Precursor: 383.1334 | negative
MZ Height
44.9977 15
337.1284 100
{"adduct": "[M+HCOO]-", "candidate_formulas": "C18H23FO3S (0.0 ppm), C15H28Cl2N2S (+0.5 ppm), C16H17F3N4O (-0.7 ppm), C13H24ClFN4OS (+2.5 ppm); 29 CHNOPSFCl formulas within 5 ppm", "formula": "C16H17F3N4O", "fragments": "337.1284 C16H16F3N4O-", "smiles": "n12c(CNC(=O)c3cccc(C)c3)nnc1CC(C(F)(F)F)CC2", "instrument": "Orbitrap ID-X", "collision_energy": "15% (normalized)"}
